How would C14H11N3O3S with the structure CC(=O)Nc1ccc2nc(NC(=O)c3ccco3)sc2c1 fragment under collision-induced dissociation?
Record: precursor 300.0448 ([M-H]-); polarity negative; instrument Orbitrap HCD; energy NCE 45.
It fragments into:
m/z	relative abundance	label
41.9980	0.13	CNO-
57.9751	0.69
67.0183	0.27	C4H3O-
92.9976	0.10	C5HO2-
162.0124	0.09	C7H4N3S-
179.0277	0.13	C8H7N2OS-
190.0071	0.21	C8H4N3OS-
191.0275	0.13	C9H7N2OS-
205.0305	0.32
206.0383	0.69	C9H8N3OS-
207.0217	0.07
231.0222	0.30
232.0175	0.45	C10H6N3O2S-
257.0257	0.25
273.0328	0.96
300.0436	1.00	C14H10N3O3S-
